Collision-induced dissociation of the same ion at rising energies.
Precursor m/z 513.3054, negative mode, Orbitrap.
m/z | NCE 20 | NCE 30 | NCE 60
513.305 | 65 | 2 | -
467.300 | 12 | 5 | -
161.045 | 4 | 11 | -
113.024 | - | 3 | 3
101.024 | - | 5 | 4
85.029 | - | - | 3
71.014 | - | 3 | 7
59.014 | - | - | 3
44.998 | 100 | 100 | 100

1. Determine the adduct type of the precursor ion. [M+HCOO]-
2. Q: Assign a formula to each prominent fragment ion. 467.300 C26H43O7-, 161.045 C6H9O5-, 44.998 CHO2-
3. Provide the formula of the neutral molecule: C26H44O7
4. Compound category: Lipids and lipid-like molecules > Prenol lipids > Terpene glycosides
5. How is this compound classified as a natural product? Terpenoids > Diterpenoids > Kaurane and Phyllocladane diterpenoids
6. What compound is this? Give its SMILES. CC1(O)CC23CCC4C(C)(C)C(OC5OC(CO)C(O)C(O)C5O)CCC4(C)C2CCC1C3
7. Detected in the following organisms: Smallanthus macvaughii
